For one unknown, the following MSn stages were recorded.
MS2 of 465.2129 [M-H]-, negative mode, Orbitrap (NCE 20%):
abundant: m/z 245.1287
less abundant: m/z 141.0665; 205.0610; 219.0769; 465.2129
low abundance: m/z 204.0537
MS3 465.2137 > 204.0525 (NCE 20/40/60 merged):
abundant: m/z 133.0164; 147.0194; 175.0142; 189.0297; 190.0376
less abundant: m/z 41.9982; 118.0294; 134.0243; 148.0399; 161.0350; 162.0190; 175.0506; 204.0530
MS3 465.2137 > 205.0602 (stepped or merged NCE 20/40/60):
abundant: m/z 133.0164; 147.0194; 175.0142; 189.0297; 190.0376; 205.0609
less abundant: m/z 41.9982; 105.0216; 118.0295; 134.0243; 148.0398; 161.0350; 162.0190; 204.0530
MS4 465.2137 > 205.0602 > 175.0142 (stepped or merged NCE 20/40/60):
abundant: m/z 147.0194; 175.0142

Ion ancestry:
C25H29N4O5- -(C15H21N2O2)-> C10H8N2O3-
Q: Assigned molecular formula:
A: C25H30N4O5
Q: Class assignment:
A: Amino acids, peptides, and analogues
Q: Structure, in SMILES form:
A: COc1cc2ncn(CC(=O)NC(C(=O)NCCc3ccccc3)C(C)C)c(=O)c2cc1OC
